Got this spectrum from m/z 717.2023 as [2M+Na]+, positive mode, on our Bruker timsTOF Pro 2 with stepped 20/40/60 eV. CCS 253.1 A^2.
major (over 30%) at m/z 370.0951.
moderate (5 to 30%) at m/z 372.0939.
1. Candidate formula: C15H17N5O3S
